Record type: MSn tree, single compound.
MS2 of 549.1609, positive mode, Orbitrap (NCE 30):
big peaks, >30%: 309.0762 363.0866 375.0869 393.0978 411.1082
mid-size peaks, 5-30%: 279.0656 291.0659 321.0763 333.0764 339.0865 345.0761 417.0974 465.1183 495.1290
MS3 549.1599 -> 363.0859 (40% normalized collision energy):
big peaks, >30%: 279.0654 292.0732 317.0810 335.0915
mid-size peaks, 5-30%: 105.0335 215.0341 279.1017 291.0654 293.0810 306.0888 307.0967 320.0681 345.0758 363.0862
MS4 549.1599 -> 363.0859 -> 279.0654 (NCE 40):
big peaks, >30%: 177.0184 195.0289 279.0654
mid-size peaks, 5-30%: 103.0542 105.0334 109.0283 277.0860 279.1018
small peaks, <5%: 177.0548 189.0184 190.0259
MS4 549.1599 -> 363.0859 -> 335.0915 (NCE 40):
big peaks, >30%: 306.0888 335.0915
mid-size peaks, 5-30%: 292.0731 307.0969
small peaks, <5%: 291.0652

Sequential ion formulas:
C26H29O13+ -(C5H14O7)-> C21H15O6+ -(C4H4O2)-> C17H11O4+
C26H29O13+ -(C5H14O7)-> C21H15O6+ -(CO)-> C20H15O5+
ADDUCT: [M+H]+
FORMULA: C26H28O13
CLASS: Phenylpropanoids and polyketides > Flavonoids > Flavonoid glycosides
NP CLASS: Shikimates and Phenylpropanoids / Flavonoids
SMILES: O=c1cc(-c2ccccc2)oc2c(C3OCC(O)C(O)C3O)c(O)c(C3OC(CO)C(O)C(O)C3O)c(O)c12
NAME: Chrysin 6-C-glucoside 8-C-arabinoside
MAIN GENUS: Scutellaria
